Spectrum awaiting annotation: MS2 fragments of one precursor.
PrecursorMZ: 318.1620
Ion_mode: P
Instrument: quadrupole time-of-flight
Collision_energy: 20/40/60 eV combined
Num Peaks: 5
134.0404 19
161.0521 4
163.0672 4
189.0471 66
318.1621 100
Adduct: [M+H]+
Neutral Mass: 317.1540
Precursor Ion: C17H21FN3O2+
Formula: C17H20FN3O2
Groups: amide, benzene ring, imidazole, aryl fluoride
Smiles: CN(CC1CCOCC1)C(=O)c1cncn1-c1ccc(F)cc1
